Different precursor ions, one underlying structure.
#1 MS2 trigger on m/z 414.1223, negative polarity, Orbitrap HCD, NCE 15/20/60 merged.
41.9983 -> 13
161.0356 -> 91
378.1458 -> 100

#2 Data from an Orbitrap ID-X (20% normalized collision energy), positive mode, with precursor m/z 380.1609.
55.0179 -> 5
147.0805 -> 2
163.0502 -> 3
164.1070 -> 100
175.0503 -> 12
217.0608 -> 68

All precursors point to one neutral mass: 379.1529 from 414.1223 as [M+Cl]-; 379.1536 from 380.1609 as [M+H]+.
Formula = C21H21N3O4
Fragments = from the [M+H]+ precursor, 217.0608 C11H9N2O3+, 175.0503 C9H7N2O2+, 164.1070 C10H14NO+, 55.0179 C3H3O+
Smiles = COc1cccc(C2(NC(=O)CCn3c(=O)[nH]c(=O)c4ccccc43)CC2)c1
